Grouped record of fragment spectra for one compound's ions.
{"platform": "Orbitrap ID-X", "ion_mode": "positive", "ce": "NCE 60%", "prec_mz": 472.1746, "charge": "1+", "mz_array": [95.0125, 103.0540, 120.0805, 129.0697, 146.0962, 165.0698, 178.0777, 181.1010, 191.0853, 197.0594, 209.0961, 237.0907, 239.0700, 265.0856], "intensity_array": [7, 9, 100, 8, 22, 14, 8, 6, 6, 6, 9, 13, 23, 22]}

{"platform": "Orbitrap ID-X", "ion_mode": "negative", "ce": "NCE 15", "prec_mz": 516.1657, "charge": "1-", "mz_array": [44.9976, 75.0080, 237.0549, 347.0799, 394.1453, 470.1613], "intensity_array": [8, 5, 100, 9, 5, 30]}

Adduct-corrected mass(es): 471.1673 from 472.1746 as [M+H]+, 471.1675 from 516.1657 as [M+HCOO]-.
{"formula": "C28H25NO6", "fragments": "from the [M+HCOO]- precursor, 470.1613 C28H24NO6-, 394.1453 C26H20NO3-, 347.0799 C20H13NO5-, 237.0549 C15H9O3-, 44.9976 CHO2-", "smiles": "COC(=O)C(Cc1ccccc1)NC(=O)C(C)Oc1ccc2c(-c3ccccc3)cc(=O)oc2c1", "name": "EiM07-19709"}
